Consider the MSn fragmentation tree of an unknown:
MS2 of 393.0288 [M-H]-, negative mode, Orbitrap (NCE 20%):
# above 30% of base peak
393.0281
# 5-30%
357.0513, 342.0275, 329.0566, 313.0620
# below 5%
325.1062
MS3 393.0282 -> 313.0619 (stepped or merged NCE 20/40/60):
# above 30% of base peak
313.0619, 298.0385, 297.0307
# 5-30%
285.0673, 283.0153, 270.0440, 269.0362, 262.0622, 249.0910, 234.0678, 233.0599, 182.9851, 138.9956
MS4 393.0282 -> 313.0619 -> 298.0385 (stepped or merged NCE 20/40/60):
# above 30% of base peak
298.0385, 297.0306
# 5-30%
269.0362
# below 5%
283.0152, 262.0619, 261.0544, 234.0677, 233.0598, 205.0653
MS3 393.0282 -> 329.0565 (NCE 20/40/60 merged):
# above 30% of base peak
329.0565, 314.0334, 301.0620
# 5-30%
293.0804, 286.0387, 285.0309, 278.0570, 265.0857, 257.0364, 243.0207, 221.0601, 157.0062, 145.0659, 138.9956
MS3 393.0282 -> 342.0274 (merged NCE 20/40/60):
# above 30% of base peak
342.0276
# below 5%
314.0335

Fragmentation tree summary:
C19H15Cl2O5- -(CHClO2)-> C18H14ClO3- -(CH3)-> C17H11ClO3-
C19H15Cl2O5- -(CHClO)-> C18H14ClO4-
C19H15Cl2O5- -(CH4Cl)-> C18H11ClO5-
Question: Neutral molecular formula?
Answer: C19H16Cl2O5
Question: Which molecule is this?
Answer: Ustin II
Question: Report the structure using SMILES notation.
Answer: CC=C(C)c1c(Cl)c(O)c(C)c2c1Oc1cc(O)c(Cl)c(C)c1C(=O)O2
